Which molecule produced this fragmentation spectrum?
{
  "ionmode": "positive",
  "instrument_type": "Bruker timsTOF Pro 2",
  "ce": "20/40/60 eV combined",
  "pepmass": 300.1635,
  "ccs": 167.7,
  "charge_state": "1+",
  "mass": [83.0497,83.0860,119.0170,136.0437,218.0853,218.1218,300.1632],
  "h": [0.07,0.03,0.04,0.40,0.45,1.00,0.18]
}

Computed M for [M+H]+: 300.1635 - 1.0073 = 299.1562
Formula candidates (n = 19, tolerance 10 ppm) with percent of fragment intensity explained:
C15H25NO3S +2.4 ppm, 100%
C10H26ClN5OS +5.2 ppm, 96%
C16H18FN5 +5.3 ppm, 100%
C9H26N5O2PS +5.8 ppm, 100%
C8H22FN7O2S +7.5 ppm, 100%
On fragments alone C15H25NO3S and C16H18FN5 are a draw. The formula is C15H25NO3S (+2.4 ppm, RDBE 4).
Working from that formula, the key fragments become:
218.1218 C10H20NO2S+, loss of C5H6O
218.0853 C9H16NO3S+, loss of C6H10
136.0437 C4H10NO2S+, loss of C11H16O
119.0170 C4H7O2S+, loss of C11H19NO
83.0860 C6H11+, loss of C9H15NO3S
83.0497 C5H7O+, loss of C10H19NO2S
Interpreted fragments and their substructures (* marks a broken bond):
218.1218 *N(C1CCCCC1)C1CCS(=O)(=O)C1
218.0853 *N(C(=O)CCC=C)C1CCS(=O)(=O)C1
136.0437 *N(*)C1CCS(=O)(=O)C1
119.0170 *C1CCS(=O)(=O)C1
Result: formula C15H25NO3S, SMILES C=CCCC(=O)N(C1CCCCC1)C1CCS(=O)(=O)C1
